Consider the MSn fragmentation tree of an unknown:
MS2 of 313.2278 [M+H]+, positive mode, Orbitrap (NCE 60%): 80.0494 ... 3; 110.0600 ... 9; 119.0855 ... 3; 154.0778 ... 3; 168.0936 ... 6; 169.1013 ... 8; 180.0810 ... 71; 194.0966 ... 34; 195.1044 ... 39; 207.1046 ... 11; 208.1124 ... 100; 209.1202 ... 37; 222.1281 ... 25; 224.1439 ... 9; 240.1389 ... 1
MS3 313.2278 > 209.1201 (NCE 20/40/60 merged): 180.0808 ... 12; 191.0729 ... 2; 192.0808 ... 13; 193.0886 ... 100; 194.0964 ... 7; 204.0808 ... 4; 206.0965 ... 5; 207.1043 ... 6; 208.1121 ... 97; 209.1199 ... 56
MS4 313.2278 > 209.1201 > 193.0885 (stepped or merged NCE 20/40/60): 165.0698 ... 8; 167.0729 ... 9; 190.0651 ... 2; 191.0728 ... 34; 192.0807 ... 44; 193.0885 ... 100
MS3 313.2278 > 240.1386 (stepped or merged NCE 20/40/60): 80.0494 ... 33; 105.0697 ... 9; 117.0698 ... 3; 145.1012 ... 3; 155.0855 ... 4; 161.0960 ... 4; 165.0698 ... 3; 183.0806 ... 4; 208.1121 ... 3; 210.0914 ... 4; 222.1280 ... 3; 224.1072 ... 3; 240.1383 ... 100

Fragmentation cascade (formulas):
C20H29N2O+ -(C5H14NO)-> C15H15N+ -(CH4)-> C14H11N+
C20H29N2O+ -(C4H11N)-> C16H18NO+
Question: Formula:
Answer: C20H28N2O
Question: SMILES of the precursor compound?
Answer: CCc1cccc(CC)c1C(OCCN(C)C)c1ccncc1
